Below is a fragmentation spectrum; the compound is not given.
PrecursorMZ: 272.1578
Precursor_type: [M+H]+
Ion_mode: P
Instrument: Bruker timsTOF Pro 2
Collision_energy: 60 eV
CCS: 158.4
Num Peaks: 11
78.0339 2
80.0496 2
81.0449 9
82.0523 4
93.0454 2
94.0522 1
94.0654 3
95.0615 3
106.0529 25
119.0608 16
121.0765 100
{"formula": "C13H19F2N3O", "rdbe": "5", "smiles": "CC(C)N(CC(F)F)C(=O)C1CCn2ccnc2C1"}
